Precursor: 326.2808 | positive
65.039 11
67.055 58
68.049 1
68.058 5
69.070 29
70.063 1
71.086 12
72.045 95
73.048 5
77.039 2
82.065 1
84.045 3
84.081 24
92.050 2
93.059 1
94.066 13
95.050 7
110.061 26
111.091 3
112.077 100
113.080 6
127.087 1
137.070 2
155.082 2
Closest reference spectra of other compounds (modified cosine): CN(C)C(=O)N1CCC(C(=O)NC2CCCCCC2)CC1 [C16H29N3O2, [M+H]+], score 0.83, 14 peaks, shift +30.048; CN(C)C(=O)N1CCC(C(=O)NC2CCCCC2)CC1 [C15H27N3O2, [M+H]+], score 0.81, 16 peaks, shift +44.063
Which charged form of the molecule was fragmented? [M+H]+
Predicted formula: C18H35N3O2
Motif-indicating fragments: 84.081 = tetrahydropyridinium (piperidine type)
Structure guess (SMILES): C(=O)(N(C)C)N1CCC(C(=O)NC(CC(C)C)C(C)(C)C)CC1
Library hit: N1,N1-dimethyl-N4-(2,2,5-trimethylhexan-3-yl)piperidine-1,4-dicarboxamide
Instrument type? Bruker timsTOF Pro 2
Energy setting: 60 eV
CCS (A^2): 184.1
